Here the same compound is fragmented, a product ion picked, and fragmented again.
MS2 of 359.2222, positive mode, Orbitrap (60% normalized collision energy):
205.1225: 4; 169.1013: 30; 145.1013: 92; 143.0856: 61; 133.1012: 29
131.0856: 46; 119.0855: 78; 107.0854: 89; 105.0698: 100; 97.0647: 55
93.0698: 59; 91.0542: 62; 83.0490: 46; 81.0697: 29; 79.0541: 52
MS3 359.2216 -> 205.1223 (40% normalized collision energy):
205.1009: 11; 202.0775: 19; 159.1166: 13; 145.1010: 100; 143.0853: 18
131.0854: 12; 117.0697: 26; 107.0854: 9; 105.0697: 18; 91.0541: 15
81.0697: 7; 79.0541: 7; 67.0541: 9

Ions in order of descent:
C22H31O4+ -(C9H14O2)-> C13H17O2+
{"adduct": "[M+H]+", "formula": "C22H30O4", "smiles": "CC12CCC(=O)C=C1C=CC1C2CCC2(C)C1CCC2(O)CCC(=O)O", "name": "Canrenoic acid"}
